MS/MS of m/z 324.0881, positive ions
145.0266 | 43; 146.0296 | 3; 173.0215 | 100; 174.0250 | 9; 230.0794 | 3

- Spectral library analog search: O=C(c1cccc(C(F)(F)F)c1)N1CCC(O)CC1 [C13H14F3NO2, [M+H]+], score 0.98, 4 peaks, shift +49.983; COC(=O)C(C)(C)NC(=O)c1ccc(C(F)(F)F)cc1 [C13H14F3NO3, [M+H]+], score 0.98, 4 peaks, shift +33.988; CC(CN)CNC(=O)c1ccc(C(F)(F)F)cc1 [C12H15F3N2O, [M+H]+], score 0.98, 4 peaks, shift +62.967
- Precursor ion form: [M+H]+
- Which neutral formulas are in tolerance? C11H10F5N5O (+0.8 ppm), C13H16F3NO3S (+1.6 ppm), C10H17F4NO4S (-1.9 ppm), C10H20F3NO3S2 (-8.8 ppm); 67 CHNOPSFCl formulas within 10 ppm
- Which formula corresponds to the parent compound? C13H16F3NO3S
- SMILES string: CCS(=O)(=O)CC(C)NC(=O)c1ccc(C(F)(F)F)cc1
- Instrument: Bruker timsTOF Pro 2
- Energy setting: 40 eV
- Collision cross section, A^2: 168.7
